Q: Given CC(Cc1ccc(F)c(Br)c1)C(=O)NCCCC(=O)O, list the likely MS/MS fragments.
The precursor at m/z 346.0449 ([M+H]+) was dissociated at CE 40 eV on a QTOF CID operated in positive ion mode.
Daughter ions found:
**> 30 %** 86.0605, 186.9554
**5–30 %** 135.0608, 136.0684
**≤ 5 %** 87.0444, 214.9870
Ion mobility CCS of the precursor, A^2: 165.8
